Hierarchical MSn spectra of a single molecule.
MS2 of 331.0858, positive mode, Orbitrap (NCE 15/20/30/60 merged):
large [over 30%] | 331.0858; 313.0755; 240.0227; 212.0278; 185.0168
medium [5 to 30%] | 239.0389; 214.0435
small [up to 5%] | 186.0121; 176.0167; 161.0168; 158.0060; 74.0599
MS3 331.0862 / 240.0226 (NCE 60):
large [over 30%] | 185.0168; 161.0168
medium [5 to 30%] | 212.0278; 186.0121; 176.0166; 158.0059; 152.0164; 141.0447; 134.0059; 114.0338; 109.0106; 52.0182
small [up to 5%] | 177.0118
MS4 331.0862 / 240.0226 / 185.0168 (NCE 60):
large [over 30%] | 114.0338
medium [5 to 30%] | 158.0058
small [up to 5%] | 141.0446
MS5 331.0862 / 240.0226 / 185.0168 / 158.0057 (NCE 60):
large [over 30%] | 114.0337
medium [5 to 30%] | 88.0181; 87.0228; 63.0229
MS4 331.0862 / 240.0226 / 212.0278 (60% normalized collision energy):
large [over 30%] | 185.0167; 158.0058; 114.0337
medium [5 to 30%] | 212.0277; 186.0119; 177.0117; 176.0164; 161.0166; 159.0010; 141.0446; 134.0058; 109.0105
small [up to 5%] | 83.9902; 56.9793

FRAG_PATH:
C15H15N4O3S+, minus C3H9NO2 gives C12H6N3OS+, minus C2HNO gives C10H5N2S+, minus CHN gives C9H4NS+
C15H15N4O3S+, minus C3H9NO2 gives C12H6N3OS+, minus CO gives C11H6N3S+
1. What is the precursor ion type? [M+H]+
2. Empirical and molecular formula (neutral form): C15H14N4O3S
3. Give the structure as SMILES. O=C(NC(CO)CO)c1nccnc1-c1nc2ccccc2s1
